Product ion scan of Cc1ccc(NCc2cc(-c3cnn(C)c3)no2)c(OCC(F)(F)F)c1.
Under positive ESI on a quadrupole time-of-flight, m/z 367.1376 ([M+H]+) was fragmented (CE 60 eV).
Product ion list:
77.0386 ... 149
93.0577 ... 49
94.0655 ... 1000
107.0728 ... 26
122.0605 ... 965
134.0604 ... 226
205.0717 ... 25
